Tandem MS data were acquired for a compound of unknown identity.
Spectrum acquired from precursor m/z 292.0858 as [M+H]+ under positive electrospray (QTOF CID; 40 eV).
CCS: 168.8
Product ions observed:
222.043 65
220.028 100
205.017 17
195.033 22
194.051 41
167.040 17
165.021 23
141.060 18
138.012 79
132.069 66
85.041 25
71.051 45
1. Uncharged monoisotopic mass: 291.0775
2. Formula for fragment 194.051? C9H9ClN3+
3. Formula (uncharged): C14H14ClN3O2
4. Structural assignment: O=C(Nc1cnn(-c2ccccc2Cl)c1)C1CCCO1
